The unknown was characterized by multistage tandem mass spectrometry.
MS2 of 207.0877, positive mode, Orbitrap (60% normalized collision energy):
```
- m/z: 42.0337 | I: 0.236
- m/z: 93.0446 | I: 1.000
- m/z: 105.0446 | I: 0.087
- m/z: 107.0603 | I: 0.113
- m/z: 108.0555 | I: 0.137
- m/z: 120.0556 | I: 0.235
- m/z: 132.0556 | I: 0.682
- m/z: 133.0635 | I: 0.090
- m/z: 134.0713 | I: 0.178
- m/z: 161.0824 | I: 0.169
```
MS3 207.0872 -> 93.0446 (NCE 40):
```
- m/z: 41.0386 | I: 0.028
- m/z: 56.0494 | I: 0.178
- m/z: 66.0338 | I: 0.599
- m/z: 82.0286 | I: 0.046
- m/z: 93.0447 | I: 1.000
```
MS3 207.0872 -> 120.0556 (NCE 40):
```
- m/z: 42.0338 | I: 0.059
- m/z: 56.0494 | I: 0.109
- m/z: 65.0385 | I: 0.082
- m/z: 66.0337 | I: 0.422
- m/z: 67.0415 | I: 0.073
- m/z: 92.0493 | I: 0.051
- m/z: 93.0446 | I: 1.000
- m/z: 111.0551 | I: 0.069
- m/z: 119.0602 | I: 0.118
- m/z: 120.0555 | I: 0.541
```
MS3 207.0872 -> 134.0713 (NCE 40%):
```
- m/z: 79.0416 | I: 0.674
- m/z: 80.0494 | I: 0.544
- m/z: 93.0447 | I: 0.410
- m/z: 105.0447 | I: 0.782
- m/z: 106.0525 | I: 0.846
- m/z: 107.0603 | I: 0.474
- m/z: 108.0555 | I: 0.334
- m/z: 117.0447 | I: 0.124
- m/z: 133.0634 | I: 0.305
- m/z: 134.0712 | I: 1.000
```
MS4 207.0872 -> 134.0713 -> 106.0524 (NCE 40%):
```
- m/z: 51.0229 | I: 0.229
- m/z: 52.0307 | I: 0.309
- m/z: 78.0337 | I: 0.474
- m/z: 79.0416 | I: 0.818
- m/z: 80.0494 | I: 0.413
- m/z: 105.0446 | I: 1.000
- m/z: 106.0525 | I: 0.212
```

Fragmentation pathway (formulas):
C9H11N4O2+ -(C4H6N2O2)-> C5H5N2+
- Which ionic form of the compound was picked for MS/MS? [M+H]+
- Deduce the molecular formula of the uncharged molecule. C9H10N4O2
- Annotation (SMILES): Cn1cc(-c2ccn(CC(=O)O)n2)cn1
